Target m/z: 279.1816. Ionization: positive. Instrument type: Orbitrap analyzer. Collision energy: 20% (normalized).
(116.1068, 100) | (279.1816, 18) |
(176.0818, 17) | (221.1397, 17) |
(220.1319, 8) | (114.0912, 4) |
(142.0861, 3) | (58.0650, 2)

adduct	[M+H]+
formula	C14H22N4O2
fragments	221.1397 C11H17N4O+; 176.0818 C9H10N3O+; 116.1068 C6H14NO+; 114.0912 C6H12NO+
smiles	C(O)C(C)N(CC)Cc1cc(-c2cnn(C)c2C)no1
